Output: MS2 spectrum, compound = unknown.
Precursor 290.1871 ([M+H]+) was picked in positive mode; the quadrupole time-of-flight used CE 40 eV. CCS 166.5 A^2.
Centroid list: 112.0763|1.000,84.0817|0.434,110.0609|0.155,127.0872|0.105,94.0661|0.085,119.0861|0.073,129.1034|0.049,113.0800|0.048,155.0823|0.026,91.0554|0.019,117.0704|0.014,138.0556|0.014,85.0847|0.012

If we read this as [M+H]+, the neutral should be 290.1871 - 1.0073 = 289.1798 Da.
At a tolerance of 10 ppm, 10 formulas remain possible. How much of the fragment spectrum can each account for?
C13H24FN3O3 -1.2 ppm, 92%
C16H23N3O2 +2.8 ppm, 96%
C14H28NO3P -3.0 ppm, 83%
C9H20FN9O +8.1 ppm, 94%
C13H27N3O2S -8.9 ppm, 91%
m/z 155.0823 fits C7H11N2O2+ from C16H23N3O2 but has no sub-formula in C9H20FN9O.
Looks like C16H23N3O2 is the answer: fragments fit, +2.8 ppm, RDBE 7.
Consistent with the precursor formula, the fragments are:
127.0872 C6H11N2O+, loss of C10H13NO
112.0763 C6H10NO+, loss of C10H14N2O
110.0609 C6H8NO+, loss of C10H16N2O
94.0661 C6H8N+, loss of C10H16N2O2
84.0817 C5H10N+, loss of C11H14N2O2; tetrahydropyridinium (piperidine type)
Assign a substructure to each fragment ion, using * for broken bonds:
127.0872 *N1CCC(C(N)=O)CC1
84.0817 *C1CCN(*)CC1
Hit: N1-[2-(3-methylphenyl)ethyl]piperidine-1,4-dicarboxamide, C16H23N3O2, Cc1cccc(CCNC(=O)N2CCC(C(N)=O)CC2)c1
